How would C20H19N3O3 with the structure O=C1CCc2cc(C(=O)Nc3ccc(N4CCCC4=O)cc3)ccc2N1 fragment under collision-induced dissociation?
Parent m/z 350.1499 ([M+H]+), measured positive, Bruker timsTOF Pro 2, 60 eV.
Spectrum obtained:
[77.0386, 7]
[91.0545, 24]
[104.0496, 18]
[106.0654, 2]
[117.0577, 27]
[118.0656, 90]
[132.0446, 5]
[146.0603, 57]
[174.0554, 100]
